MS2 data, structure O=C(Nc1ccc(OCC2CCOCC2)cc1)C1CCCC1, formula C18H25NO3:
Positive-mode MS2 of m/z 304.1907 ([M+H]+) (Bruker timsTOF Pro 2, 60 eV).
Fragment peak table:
strong (>30%): 69.0700 110.0604 79.0544 93.0333
medium (5-30%): 92.0499 77.0387 81.0697 94.0653 109.0526 122.0601 99.0804 65.0394
